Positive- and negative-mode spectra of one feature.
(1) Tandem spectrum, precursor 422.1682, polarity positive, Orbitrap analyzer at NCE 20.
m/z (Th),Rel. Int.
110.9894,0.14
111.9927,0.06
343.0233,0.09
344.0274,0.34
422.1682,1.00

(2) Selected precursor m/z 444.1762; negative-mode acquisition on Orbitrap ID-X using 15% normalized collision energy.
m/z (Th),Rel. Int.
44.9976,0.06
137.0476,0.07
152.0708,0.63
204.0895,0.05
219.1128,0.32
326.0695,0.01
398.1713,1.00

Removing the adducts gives 399.1790 from 422.1682 as [M+Na]+, 399.1780 from 444.1762 as [M+HCOO]-.
FORMULA: C21H25N3O5
FRAGMENTS: from the [M+HCOO]- precursor, 398.1713 C21H24N3O5-, 219.1128 C12H15N2O2-, 152.0708 C8H10NO2-, 137.0476 C7H7NO2-
SMILES: COc1cccc(NC(=O)Nc2ccc3c(c2)N(C)C(=O)C(C)(C)CO3)c1OC
